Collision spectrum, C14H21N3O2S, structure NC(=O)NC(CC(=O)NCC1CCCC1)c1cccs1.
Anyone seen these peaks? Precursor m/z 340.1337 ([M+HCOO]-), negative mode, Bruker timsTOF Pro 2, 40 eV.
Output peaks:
# m/z,Rel. Int.
82.995,12
94.065,5
109.011,71
126.039,15
140.108,34
234.096,100
251.121,10
Ion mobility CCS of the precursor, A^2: 179.5
